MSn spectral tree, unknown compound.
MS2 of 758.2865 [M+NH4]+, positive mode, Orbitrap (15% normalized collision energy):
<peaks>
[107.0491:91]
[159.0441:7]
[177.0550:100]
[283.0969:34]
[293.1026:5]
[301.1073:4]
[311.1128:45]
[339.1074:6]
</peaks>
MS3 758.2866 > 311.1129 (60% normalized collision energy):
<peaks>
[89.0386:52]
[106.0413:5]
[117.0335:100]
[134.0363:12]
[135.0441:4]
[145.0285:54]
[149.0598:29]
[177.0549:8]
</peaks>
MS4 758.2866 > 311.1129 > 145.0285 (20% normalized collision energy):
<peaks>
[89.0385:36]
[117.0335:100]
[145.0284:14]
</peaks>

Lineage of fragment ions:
C34H48NO18+ -(C19H29NO11)-> C15H19O7+ -(C6H14O5)-> C9H5O2+
formula: C34H44O18
class: Carbohydrates and carbohydrate conjugates
smiles: COc1cc(C=CC(=O)OC(C)(C)C(OC2OC(CO)C(O)C(O)C2O)C(=O)OCc2ccc(OC3OC(CO)C(O)C(O)C3O)cc2)ccc1O
